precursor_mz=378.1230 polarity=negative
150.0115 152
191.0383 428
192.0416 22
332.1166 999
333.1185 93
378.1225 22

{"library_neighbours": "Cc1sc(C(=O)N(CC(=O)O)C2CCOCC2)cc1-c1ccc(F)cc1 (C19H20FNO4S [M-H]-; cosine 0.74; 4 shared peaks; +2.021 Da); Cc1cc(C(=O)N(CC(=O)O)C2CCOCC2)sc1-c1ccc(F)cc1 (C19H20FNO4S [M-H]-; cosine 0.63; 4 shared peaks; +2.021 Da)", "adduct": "[M+HCOO]-", "neutral_mass": "333.1244", "formula": "C17H20ClN3O2", "fragments": "332.1166 C17H19ClN3O2-; 191.0383 C10H8ClN2-", "smiles": "Cc1nn(-c2ccc(Cl)cc2)cc1C(=O)NC1(C)CCOCC1", "instrument": "Bruker timsTOF Pro 2", "collision_energy": "20/40/60 eV combined", "ccs": "191.4"}
